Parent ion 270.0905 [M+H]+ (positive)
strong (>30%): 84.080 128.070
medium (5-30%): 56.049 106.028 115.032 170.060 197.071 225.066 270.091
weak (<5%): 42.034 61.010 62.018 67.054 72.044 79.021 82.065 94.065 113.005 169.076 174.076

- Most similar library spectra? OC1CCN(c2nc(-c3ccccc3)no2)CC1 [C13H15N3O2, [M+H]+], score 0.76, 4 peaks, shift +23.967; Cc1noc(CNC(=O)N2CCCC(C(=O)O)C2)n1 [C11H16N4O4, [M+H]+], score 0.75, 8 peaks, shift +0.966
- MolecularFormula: C11H15N3O3S
- Main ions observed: 128.070 C6H10NO2+, 115.032 C4H7N2S+, 84.080 C5H10N+, 67.054 C5H7+, 56.049 C3H6N+
- DBE: 6
- Top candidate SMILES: C(=O)(c1snnc1CC)N1CCCC(C(=O)O)C1
- Instrument: Orbitrap ID-X
- Collision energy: 45% (normalized)
